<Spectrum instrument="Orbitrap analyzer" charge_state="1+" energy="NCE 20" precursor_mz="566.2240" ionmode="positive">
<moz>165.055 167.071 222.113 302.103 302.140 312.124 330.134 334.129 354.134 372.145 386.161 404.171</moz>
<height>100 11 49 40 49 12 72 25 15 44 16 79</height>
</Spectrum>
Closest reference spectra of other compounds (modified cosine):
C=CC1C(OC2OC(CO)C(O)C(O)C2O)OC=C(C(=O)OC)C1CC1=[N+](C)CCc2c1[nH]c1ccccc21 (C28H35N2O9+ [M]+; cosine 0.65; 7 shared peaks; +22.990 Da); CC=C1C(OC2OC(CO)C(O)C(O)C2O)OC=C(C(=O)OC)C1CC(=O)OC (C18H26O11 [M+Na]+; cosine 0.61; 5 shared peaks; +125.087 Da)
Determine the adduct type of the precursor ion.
[M+H]+
Molecular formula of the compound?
C27H35NO12
Biosynthetic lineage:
Alkaloids > Tyrosine alkaloids > Terpenoid tetrahydroisoquinoline alkaloids
Compound:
Ipecoside
Assigned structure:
C=CC1C(OC2OC(CO)C(O)C(O)C2O)OC=C(C(=O)OC)C1CC1c2cc(O)c(O)cc2CCN1C(C)=O
